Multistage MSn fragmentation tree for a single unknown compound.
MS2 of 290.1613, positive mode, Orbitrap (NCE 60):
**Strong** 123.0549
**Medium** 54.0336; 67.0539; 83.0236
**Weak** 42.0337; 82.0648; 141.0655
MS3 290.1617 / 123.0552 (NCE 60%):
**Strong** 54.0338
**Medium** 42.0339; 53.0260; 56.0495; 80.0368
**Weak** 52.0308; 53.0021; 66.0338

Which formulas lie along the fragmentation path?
C14H20N5O2+, minus C8H13N3O gives C6H7N2O+
Adduct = [M+H]+
Formula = C14H19N5O2
Smiles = Cc1cc(C(=O)N2CCC(c3nc(C)no3)CC2)n(C)n1
